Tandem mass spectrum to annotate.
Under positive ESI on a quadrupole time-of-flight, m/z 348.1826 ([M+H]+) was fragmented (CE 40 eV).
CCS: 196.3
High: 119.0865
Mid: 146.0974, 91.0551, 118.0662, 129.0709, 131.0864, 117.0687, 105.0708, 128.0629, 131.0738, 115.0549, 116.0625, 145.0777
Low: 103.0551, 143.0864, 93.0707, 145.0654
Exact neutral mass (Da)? 347.1746. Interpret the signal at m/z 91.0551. C7H7+. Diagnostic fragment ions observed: 91.0551 = benzyl/tropylium. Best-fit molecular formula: C20H21N5O. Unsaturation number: 13. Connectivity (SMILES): C(=O)(Cn1nnc(-c2ccc(C)cc2)n1)NC1CC1c1ccccc1C.
